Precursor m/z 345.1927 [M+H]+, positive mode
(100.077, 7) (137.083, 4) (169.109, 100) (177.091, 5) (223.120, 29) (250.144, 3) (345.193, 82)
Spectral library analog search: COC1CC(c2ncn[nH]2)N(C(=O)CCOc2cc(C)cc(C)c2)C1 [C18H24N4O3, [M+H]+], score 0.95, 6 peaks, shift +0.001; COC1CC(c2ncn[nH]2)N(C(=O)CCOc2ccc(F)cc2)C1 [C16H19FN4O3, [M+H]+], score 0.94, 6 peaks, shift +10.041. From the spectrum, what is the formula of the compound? C18H24N4O3. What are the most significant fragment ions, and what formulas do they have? 223.120 C10H15N4O2+; 177.091 C11H13O2+; 169.109 C7H13N4O+; 137.083 C6H9N4+; 100.077 C5H10NO+. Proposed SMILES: COC1CC(c2ncn[nH]2)N(C(=O)CCOc2ccc(C)cc2C)C1. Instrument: Bruker timsTOF Pro 2. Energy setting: 20 eV. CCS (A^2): 179.5.
